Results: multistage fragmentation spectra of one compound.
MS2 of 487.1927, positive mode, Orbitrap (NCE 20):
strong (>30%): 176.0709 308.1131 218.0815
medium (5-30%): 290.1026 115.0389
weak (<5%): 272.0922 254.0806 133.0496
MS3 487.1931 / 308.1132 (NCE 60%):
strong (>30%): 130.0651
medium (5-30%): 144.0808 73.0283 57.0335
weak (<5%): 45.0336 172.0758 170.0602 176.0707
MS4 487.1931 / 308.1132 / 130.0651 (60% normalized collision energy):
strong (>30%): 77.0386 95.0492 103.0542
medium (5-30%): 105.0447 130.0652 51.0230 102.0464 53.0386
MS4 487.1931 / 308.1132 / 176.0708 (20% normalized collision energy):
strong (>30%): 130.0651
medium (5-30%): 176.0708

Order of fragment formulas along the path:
C21H31N2O11+, minus C6H13NO5 gives C15H18NO6+, minus C6H10O6 gives C9H8N+
C21H31N2O11+, minus C6H13NO5 gives C15H18NO6+, minus C5H8O4 gives C10H10NO2+
Ionized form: [M+NH4]+. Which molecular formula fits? C21H27NO11. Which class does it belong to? Indoles and derivatives / Indolyl carboxylic acids and derivatives. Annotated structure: O=C(O)Cc1cn(C2OCC(O)C(O)C2OC2OC(CO)C(O)C(O)C2O)c2ccccc12.
